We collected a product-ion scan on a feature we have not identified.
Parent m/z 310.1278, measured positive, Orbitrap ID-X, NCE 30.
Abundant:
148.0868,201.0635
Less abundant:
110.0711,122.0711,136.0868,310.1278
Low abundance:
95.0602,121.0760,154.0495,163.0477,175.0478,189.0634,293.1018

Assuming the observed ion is [M+H]+, M is 310.1278 - 1.0073 = 309.1205 Da.
The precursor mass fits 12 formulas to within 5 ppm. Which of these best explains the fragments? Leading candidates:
C9H20FN7S2 -0.1 ppm, 66%
C9H20N5O5P +1.0 ppm, 68%
C14H14F3N5 +1.3 ppm, 99%
C11H15F4N5O -2.4 ppm, 99%
C11H16ClN9 -3.9 ppm, 56%
Tied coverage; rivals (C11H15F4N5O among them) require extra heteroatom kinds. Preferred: C14H14F3N5, +1.3 ppm, RDBE 9.
Annotated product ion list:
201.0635 C9H8F3N2+, loss of C5H7N3
148.0868 C8H10N3+, loss of C6H5F3N2
136.0868 C7H10N3+, loss of C7H5F3N2
122.0711 C6H8N3+, loss of C8H7F3N2
110.0711 C5H8N3+, loss of C9H7F3N2
The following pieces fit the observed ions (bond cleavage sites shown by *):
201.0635 *C1CN(c2cc(C(F)(F)F)ccn2)C1
122.0711 *C(*)Nc1cc(C)ncn1
110.0711 *Nc1cc(C)ncn1
In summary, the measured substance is Cc1cc(NC2CN(c3cc(C(F)(F)F)ccn3)C2)ncn1, of composition C14H14F3N5.
